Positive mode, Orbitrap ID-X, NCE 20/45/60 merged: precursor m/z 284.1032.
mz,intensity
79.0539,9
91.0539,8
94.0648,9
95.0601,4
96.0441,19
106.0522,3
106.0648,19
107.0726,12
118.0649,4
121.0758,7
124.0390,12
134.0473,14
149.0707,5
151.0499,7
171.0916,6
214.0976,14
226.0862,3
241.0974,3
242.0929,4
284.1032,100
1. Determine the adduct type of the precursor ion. [M+H]+
2. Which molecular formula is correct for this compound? C15H13N3O3
3. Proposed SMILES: Cc1ccc(-n2c(-c3ccc(O)cc3O)n[nH]c2=O)cc1
